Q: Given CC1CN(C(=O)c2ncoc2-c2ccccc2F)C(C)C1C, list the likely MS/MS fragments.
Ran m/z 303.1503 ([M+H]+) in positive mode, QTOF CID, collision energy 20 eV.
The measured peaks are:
303.151 <89> C17H20FN2O2+; 219.057 <32> C11H8FN2O2+; 207.057 <7> C10H8FN2O2+; 190.031 <100> C10H5FNO2+; 97.101 <3> C7H13+
Ion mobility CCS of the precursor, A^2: 161.8
